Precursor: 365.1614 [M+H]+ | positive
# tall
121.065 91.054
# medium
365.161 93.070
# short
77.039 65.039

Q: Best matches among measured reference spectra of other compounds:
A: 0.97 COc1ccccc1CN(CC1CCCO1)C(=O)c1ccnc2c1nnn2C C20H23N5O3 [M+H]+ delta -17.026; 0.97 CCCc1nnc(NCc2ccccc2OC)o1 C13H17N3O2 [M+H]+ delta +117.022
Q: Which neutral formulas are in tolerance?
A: C11H22FN8O3P (+1.3 ppm), C20H20N4O3 (+1.6 ppm), C15H29ClN4S2 (+5.2 ppm); 83 CHNOPSFCl formulas within 10 ppm
Q: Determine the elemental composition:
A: C20H20N4O3
Q: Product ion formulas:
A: 121.065 C8H9O+, 93.070 C7H9+, 91.054 C7H7+
Q: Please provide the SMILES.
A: COc1ccccc1Cn1cnc2cc(C(=O)N3CCNC(=O)C3)ccc21
Q: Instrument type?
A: Bruker timsTOF Pro 2
Q: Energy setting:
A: stepped 20/40/60 eV
Q: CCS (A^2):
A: 193.7
